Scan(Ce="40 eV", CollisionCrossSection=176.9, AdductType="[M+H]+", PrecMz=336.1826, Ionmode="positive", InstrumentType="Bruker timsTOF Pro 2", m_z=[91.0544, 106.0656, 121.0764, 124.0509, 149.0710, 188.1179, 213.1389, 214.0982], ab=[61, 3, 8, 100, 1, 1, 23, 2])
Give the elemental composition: C19H21N5O
Top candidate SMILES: Cc1cccc(CN(Cc2ccccc2)C(=O)c2cnn(C)c2N)n1
